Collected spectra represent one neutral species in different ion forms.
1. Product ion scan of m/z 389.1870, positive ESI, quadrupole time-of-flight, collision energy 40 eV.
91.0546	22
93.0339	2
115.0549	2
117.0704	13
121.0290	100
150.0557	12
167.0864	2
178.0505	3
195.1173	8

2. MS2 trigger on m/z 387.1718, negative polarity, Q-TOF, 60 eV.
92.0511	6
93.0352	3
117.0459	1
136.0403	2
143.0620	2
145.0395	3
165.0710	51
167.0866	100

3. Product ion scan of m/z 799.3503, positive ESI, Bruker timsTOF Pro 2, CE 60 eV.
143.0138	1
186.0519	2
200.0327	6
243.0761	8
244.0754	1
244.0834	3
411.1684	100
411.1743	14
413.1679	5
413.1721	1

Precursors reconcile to 388.1797 from 389.1870 as [M+H]+, 388.1791 from 387.1718 as [M-H]-, 388.1805 from 799.3503 as [2M+Na]+.
- Proposed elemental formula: C24H24N2O3
- Identify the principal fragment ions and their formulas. from the [M-H]- precursor, 167.0866 C13H11-, 165.0710 C13H9-, 93.0352 C6H5O-, 92.0511 C6H6N-
- Annotation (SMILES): c1ccc(C(c2ccccc2)C(C)NC(=O)c2ccccc2OCC(N)=O)cc1
